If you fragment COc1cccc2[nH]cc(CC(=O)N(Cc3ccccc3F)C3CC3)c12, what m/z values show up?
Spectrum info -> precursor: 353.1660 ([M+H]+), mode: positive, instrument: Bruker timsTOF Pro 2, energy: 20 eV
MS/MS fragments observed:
(353.166;60) C21H22FN2O2+ / (268.114;9) / (166.103;100) C10H13FN+ / (160.077;53) / (109.046;8) C7H6F+
Collision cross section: 178.0
